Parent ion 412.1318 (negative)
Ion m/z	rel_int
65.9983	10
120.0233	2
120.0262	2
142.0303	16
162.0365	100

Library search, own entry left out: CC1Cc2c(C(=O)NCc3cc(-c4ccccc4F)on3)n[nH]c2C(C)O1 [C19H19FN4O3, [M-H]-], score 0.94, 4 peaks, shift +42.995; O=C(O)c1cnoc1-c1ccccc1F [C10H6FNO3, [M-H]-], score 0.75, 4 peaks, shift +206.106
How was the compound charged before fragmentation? [M+HCOO]-
Provide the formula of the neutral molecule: C20H18FN3O3
Which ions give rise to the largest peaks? 162.0365 C9H5FNO-; 142.0303 C9H4NO-; 65.9983 C3NO-
Any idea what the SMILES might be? o1nc(C(=O)NC(C)c2cccc(NC(C)=O)c2)cc1-c1ccccc1F
Instrument: Bruker timsTOF Pro 2
Energy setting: 40 eV
CCS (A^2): 199.9
